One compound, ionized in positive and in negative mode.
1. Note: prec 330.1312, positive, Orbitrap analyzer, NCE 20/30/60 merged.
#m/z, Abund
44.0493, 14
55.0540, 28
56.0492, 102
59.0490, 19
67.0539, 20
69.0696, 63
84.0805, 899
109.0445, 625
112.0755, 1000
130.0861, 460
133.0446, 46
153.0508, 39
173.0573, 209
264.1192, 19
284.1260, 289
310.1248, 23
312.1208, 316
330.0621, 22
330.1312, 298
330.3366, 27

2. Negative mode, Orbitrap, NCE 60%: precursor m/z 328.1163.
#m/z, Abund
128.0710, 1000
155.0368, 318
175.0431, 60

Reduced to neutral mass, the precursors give 329.1239 from 330.1312 as [M+H]+; 329.1236 from 328.1163 as [M-H]-.
FORMULA: C16H18F3NO3
FRAGMENTS: from the [M-H]- precursor, 128.0710 C6H10NO2-
SMILES: O=C(O)C1CCCN(C(=O)CC(c2ccccc2)C(F)(F)F)C1
